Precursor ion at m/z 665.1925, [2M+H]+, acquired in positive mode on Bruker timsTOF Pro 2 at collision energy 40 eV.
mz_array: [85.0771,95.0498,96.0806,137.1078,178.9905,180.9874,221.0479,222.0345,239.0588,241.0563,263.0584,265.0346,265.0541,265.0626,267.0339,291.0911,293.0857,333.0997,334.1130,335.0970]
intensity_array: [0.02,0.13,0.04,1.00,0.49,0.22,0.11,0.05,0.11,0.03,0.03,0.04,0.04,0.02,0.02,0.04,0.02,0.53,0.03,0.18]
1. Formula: C17H17ClN2O3
2. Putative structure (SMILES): O=C1CC2(CCC2)N(C(=O)c2ccc(Cl)c3occc23)CCN1
